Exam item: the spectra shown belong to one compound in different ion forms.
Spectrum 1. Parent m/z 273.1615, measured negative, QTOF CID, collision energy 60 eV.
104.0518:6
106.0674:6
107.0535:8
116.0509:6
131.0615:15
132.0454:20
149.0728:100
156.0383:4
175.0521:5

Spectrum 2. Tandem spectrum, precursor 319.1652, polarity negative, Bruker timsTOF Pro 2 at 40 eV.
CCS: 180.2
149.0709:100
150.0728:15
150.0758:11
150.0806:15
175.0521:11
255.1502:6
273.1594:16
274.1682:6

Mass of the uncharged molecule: 274.1688 from 273.1615 as [M-H]-, 274.1670 from 319.1652 as [M+HCOO]-.
- Formula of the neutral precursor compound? C16H22N2O2
- Annotate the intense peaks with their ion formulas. from the [M+HCOO]- precursor, 274.1682 C16H22N2O2-; 273.1594 C16H21N2O2-; 175.0521 C9H7N2O2-; 150.0806 C8H10N2O-; 149.0709 C8H9N2O-
- Compound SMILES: Cc1ccc(C(N)=O)cc1NC(=O)C1C(C)(C)C1(C)C
